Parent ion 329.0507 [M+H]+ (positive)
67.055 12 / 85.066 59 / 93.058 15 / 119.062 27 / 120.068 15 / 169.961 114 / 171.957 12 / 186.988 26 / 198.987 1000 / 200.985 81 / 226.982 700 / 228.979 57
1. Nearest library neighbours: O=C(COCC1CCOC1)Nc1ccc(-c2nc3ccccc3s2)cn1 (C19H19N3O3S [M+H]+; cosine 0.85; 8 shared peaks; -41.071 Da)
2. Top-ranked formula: C13H17BrN2O3
3. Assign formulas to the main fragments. 226.982 C8H8BrN2O+; 198.987 C7H8BrN2+; 169.961 C6H5BrN+; 85.066 C5H9O+
4. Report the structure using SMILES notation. Cc1ccnc(NC(=O)COCC2CCCO2)c1Br
5. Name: N-(3-bromo-4-methylpyridin-2-yl)-2-[(oxolan-2-yl)methoxy]acetamide
6. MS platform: Bruker timsTOF Pro 2
7. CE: 40 eV
8. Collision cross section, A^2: 162.0
